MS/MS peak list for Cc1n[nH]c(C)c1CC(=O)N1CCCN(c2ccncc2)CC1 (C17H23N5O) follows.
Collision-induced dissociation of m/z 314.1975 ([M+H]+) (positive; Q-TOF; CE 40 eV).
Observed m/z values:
tall, over 30%: m/z 109.0767 178.1346 121.0767 314.1980 135.0923
medium, 5 to 30%: m/z 107.0610 84.0809 220.1452 137.0715 133.0771 95.0609
short, up to 5%: m/z 94.0650 150.1028 161.1078 149.1075
Collision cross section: 166.2
